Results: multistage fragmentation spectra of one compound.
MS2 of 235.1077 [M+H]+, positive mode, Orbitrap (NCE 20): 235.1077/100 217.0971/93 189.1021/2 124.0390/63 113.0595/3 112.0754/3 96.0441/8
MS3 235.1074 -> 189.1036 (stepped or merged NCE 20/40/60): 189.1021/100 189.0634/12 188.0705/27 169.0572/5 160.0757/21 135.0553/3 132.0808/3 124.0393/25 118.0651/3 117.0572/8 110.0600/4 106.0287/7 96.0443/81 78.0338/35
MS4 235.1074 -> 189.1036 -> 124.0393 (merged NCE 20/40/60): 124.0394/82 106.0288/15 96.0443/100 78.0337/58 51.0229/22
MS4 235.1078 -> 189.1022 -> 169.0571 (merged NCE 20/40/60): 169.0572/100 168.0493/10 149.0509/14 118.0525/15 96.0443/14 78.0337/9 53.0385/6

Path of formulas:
C12H15N2O3+ -(CH2O2)-> C11H13N2O+
- Give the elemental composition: C12H14N2O3
- SMILES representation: O=C(O)C1CCCN(C(=O)c2ccccn2)C1
